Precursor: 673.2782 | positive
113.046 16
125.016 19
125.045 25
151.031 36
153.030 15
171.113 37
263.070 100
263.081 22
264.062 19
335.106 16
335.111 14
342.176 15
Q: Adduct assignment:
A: [2M+H]+
Q: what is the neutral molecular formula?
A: C16H21ClN4O2
Q: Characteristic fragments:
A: 125.016 = chlorobenzyl
Q: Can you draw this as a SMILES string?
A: CC(C)(C)n1cnc(C(=O)NCC(CO)c2ccccc2Cl)n1
Q: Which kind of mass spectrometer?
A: Bruker timsTOF Pro 2
Q: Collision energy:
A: 60 eV
Q: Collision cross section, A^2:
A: 254.7
